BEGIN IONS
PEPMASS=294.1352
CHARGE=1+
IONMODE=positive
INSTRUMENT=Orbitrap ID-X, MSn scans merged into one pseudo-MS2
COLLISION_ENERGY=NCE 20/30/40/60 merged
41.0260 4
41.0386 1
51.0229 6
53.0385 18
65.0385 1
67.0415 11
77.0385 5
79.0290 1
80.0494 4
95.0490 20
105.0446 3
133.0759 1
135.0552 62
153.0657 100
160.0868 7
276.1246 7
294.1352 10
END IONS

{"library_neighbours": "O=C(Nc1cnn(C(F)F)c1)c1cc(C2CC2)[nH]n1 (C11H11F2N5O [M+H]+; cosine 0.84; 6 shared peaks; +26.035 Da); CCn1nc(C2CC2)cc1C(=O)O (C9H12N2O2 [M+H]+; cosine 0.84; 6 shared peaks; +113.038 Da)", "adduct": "[M+H]+", "formula": "C16H15N5O", "precursor_ion": "C16H16N5O+", "fragments": "276.1246 C16H14N5+; 160.0868 C9H10N3+; 135.0552 C7H7N2O+; 77.0385 C6H5+", "groups": "amide, benzene ring, pyrazole", "smiles": "O=C(Nc1cccc(-c2ccn[nH]2)c1)c1n[nH]c2c1CCC2"}
